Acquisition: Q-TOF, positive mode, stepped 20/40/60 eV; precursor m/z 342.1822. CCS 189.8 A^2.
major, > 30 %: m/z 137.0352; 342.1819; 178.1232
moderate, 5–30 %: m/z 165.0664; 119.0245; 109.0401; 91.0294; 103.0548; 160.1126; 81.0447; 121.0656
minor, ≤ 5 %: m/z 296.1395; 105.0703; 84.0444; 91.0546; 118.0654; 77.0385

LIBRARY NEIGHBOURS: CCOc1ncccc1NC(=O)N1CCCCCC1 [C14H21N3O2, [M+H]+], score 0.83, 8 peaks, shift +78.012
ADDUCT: [M+H]+
FORMULA: C19H23N3O3
FRAGMENTS: 178.1232 C11H16NO+; 165.0664 C8H9N2O2+; 160.1126 C11H14N+; 137.0352 C6H5N2O2+; 119.0245 C6H3N2O+; 109.0401 C5H5N2O+; 103.0548 C8H7+; 91.0294 C5H3N2+
SMILES: CCOc1ncccc1NC(=O)N1CC(C)OC(c2ccccc2)C1
NAME: N-(2-ethoxypyridin-3-yl)-2-methyl-6-phenylmorpholine-4-carboxamide
